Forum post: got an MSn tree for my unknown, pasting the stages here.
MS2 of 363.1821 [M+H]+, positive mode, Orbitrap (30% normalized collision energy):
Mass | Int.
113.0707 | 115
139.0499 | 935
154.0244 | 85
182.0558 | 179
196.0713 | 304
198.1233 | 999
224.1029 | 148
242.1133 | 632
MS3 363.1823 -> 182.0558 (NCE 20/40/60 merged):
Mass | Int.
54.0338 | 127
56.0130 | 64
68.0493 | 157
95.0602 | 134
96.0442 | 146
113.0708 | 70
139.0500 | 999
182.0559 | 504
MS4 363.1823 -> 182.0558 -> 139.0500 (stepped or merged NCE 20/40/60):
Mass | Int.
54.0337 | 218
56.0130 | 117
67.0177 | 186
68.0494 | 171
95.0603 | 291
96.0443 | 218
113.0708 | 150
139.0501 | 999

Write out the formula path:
C18H24FN4O3+ -(C11H16FN)-> C7H8N3O3+ -(CHNO)-> C6H7N2O2+
Predicted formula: C18H23FN4O3. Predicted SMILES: CCc1ccc(NC(=O)N2CCC3(C2)NC(=O)N(C(C)C)C3=O)cc1F.
